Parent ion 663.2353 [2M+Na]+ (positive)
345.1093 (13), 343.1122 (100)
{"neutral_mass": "320.1228", "formula": "C13H24N2O3S2", "instrument": "Bruker timsTOF Pro 2", "collision_energy": "20/40/60 eV combined", "ccs": "249.2"}
